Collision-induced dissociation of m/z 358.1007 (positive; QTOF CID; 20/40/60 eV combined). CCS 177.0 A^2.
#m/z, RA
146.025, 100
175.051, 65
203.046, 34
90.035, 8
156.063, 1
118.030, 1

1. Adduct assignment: [M+H]+
2. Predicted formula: C18H13F2N3O3
3. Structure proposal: O=C(Cn1c(=O)[nH]c2ccccc2c1=O)N1CCc2c(F)cc(F)cc21
